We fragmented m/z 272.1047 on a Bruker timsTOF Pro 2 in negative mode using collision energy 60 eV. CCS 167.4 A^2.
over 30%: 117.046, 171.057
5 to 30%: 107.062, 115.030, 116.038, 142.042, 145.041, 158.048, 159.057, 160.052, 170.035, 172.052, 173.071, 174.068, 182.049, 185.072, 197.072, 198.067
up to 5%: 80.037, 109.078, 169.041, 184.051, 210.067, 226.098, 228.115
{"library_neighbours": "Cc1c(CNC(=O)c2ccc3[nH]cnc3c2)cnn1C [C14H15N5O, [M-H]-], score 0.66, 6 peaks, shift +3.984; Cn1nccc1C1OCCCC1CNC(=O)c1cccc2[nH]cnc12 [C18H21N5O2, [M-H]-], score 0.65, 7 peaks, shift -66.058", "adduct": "[M-H]-", "candidate_formulas": "C7H21ClN5O2P (-0.6 ppm), C14H15N3O3 (+2.3 ppm), C12H17F2N3S (+3.1 ppm), C12H12FN7 (-6.8 ppm), C9H15F4N3O2 (+7.1 ppm); 24 CHNOPSFCl formulas within 10 ppm", "formula": "C14H15N3O3", "fragments": "197.072 C12H9N2O-, 171.057 C10H7N2O-, 117.046 C7H5N2-", "smiles": "C1CC(C(=O)O)CCN1c1nc2ccccc2c(=O)[nH]1"}
